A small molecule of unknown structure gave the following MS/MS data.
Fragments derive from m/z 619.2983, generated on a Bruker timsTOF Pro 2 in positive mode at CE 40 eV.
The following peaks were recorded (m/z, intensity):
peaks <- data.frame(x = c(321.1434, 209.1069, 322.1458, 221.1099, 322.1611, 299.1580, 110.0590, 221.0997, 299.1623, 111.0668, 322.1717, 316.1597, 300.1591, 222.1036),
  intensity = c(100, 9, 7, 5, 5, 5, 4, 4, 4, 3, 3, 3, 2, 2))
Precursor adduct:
[2M+Na]+
Based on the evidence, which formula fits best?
C15H18N6O
Give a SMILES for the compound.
CCn1cc(CNc2ccc(-n3cc(CO)nn3)cc2)cn1
Compound:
[1-(4-{[(1-ethyl-1H-pyrazol-4-yl)methyl]amino}phenyl)-1H-1,2,3-triazol-4-yl]methanol
